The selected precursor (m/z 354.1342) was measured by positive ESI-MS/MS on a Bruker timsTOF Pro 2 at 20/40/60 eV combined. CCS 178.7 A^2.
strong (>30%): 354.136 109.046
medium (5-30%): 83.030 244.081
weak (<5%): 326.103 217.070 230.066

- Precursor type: [M+H]+
- Write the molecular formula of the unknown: C16H15F4N5
- Canonical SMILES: CCN(Cc1cccc(F)c1)c1cc(C)nc2nc(C(F)(F)F)nn12
